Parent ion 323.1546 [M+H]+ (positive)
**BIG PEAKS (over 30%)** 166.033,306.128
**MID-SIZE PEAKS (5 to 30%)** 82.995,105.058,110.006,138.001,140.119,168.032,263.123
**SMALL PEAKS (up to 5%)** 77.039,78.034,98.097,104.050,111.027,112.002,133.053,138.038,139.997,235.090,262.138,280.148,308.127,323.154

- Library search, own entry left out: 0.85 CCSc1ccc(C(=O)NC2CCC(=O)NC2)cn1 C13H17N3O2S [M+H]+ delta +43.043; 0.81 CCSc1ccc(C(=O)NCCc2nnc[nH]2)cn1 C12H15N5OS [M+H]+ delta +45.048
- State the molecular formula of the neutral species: C15H22N4O2S
- Can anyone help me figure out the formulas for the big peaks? 306.128 C15H20N3O2S+, 166.033 C8H8NOS+, 110.006 C5H4NS+
- Predicted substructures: amide; urea; thioether; pyridine; piperidine
- Proposed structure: CCSc1ccc(C(=O)N2CCCCC2CNC(N)=O)cn1
- Which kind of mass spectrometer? Bruker timsTOF Pro 2
- Energy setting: 20/40/60 eV combined
- CCS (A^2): 176.6
